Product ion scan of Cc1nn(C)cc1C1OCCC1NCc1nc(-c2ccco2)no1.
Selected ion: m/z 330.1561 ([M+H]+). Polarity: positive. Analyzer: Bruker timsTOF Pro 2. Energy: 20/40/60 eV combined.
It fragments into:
m/z	intensité (%)
94.0658	8
97.0767	10
109.0765	100
123.0923	23
135.0922	11
137.0714	17
147.0916	14
148.0895	10
149.0989	9
164.1187	30
165.1044	32
176.1187	29
194.1294	28
300.1465	15
312.1463	21
330.1566	11
